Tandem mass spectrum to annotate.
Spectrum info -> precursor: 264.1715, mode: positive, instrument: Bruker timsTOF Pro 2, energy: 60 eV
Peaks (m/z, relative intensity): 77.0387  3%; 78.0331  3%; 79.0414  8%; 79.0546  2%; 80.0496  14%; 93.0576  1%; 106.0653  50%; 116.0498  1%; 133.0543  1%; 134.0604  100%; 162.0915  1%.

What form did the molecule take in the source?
[M+H]+
Top-ranked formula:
C14H21N3O2
Structure, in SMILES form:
CCC(N)C(=O)NC1CCCOC1c1ccncc1
